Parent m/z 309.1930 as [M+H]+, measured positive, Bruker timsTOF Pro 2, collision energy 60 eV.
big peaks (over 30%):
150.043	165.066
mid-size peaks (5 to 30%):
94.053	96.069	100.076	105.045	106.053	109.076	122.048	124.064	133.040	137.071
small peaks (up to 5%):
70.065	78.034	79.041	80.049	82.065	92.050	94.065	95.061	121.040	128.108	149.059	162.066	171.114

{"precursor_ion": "C15H25N4O3+", "fragments": "165.066 C8H9N2O2+; 150.043 C7H6N2O2+; 100.076 C5H10NO+", "diagnostic_ions": "100.076 = methylene-morpholinium", "formula": "C15H24N4O3", "groups": "methoxy, tertiary amine, urea, pyridine, morpholine", "smiles": "COc1ncc(C)cc1NC(=O)NCCCN1CCOCC1"}
